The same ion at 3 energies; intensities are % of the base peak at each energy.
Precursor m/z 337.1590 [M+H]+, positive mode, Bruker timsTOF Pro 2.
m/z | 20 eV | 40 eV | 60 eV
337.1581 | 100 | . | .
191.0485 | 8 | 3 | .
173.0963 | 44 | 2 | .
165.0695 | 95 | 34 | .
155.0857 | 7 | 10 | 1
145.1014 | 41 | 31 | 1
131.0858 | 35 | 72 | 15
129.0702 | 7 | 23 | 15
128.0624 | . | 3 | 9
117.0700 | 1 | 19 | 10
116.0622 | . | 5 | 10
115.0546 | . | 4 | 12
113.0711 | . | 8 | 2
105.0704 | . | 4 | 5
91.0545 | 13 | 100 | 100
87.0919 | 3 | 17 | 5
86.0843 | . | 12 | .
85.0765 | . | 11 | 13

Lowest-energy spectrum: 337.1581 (C17H25N2O3S+) on top. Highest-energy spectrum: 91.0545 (C7H7+) on top.
{"formula": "C17H24N2O3S", "name": "rac-2-[(1R,2R)-2-benzylcyclopropyl]-1-(4-methanesulfonylpiperazin-1-yl)ethan-1-one", "smiles": "CS(=O)(=O)N1CCN(C(=O)CC2CC2Cc2ccccc2)CC1"}
